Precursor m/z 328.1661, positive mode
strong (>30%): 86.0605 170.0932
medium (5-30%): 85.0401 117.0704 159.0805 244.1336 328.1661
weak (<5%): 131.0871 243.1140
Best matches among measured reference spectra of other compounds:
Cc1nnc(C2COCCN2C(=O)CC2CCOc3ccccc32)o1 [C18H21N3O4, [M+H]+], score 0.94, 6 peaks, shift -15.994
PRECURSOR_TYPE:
[M+H]+
Formulas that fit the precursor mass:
C13H24F3N3OS (-1.2 ppm), C18H21N3O3 (+1.6 ppm), C15H28ClF2NS (-3.3 ppm), C10H26ClN7OS (-6.1 ppm), C14H27ClFNO4 (-7.5 ppm); 36 CHNOPSFCl formulas within 10 ppm
Neutral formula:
C18H21N3O3
Formula, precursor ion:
C18H22N3O3+
Assigned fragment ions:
244.1336 C15H18NO2+; 170.0932 C7H12N3O2+; 159.0805 C11H11O+; 117.0704 C9H9+; 86.0605 C4H8NO+; 85.0401 C3H5N2O+
Elucidated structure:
Cc1nnc(C2COCCN2C(=O)CCC=Cc2ccccc2)o1
Which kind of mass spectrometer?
Bruker timsTOF Pro 2
Collision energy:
20 eV
Collision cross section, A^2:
174.2
